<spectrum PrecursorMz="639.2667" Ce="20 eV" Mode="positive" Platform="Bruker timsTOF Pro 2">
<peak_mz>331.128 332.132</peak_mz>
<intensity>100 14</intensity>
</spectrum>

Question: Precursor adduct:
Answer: [2M+Na]+
Question: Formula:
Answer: C16H16N6O
